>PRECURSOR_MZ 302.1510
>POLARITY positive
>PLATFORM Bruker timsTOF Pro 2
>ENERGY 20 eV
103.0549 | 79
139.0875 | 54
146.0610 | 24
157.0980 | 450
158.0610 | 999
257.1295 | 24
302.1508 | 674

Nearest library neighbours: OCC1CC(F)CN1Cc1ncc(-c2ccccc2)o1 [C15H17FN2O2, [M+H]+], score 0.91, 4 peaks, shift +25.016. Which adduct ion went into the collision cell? [M+H]+. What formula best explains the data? C16H19N3O3. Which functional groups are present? amide, alcohol, tertiary amine, benzene ring, piperidine. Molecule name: 3-hydroxy-1-[(5-phenyl-1,3-oxazol-2-yl)methyl]piperidine-3-carboxamide. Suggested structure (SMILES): NC(=O)C1(O)CCCN(Cc2ncc(-c3ccccc3)o2)C1.
